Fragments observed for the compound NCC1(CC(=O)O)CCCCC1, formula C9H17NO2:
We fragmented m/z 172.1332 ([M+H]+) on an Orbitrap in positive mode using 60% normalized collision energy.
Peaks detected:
large (>30%): m/z 55.018 [C3H3O+] 67.054 [C5H7+] 95.085 [C7H11+] 91.054 [C7H7+]
medium (5-30%): m/z 93.070 [C7H9+] 55.054 [C4H7+] 81.070 [C6H9+] 109.101 [C8H13+] 119.085 [C9H11+] 95.049 [C6H7O+] 69.070 [C5H9+]
small (<5%): m/z 41.039 [C3H5+] 79.054 [C6H7+] 137.096 [C9H13O+] 110.096 [C7H12N+] 136.112 [C9H14N+] 65.038 [C5H5+]
